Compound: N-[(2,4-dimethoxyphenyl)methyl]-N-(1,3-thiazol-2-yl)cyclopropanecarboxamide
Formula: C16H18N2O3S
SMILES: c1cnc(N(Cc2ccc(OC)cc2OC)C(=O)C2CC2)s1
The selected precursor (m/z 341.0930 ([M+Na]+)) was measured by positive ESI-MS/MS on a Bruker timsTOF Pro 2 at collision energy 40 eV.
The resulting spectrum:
| m/z | rel. int. | ion |
|---|---|---|
| 77.0384 | 7 | C6H5+ |
| 91.0547 | 14 | C7H7+ |
| 121.0657 | 79 | C8H9O+ |
| 151.0760 | 100 | C9H11O2+ |
